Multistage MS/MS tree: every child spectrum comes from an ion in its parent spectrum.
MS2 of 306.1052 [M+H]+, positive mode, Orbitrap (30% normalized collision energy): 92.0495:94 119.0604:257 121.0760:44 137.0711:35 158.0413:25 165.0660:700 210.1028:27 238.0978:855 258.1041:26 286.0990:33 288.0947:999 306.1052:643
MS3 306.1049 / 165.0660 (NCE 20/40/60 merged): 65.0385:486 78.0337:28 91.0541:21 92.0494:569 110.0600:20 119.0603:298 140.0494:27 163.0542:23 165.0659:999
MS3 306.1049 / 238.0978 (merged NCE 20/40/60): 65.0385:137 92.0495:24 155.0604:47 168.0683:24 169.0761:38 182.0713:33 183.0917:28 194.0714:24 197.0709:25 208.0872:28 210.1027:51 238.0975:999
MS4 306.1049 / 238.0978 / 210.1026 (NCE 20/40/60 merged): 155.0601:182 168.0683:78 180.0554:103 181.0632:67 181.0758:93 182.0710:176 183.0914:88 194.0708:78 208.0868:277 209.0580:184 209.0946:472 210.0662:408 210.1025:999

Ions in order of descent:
C15H14F2N3O2+, minus CH2F2O gives C14H12N3O+, minus CO gives C13H12N3+
Elemental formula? C15H13F2N3O2
SMILES: O=C(Nc1ccc(OC(F)F)cc1)c1cc2c(nn1)CCC2
